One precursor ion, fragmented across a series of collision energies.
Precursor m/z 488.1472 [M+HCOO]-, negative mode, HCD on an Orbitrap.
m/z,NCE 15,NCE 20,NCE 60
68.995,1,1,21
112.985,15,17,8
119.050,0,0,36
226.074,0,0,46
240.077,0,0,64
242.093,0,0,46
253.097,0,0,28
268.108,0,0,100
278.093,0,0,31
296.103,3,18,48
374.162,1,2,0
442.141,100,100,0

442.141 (C25H20N3O5-) rules the low-energy spectrum, and 268.108 (C15H14N3O2-) rules the high-energy one.
FRAGMENTS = 442.141 C25H20N3O5-, 296.103 C16H14N3O3-, 278.093 C16H12N3O2-, 268.108 C15H14N3O2-, 253.097 C15H13N2O2-, 242.093 C13H12N3O2-, 240.077 C13H10N3O2-, 119.050 C8H7O-
FORMULA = C25H21N3O5
SMILES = CC1Oc2ccc(NC(=O)c3cccc(NC(=O)C4Cc5ccccc5O4)c3)cc2NC1=O
